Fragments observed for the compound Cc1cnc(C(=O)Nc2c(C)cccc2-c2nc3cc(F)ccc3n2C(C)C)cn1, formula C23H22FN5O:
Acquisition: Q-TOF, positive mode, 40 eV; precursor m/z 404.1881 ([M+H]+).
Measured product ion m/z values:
strong (>30%): 344.131 [C20H15FN5+]
medium (5-30%): 93.045 [C5H5N2+] 268.089 [C15H11FN3O+] 362.142 [C20H17FN5O+]
weak (<5%): 95.061 121.040 [C6H5N2O+]
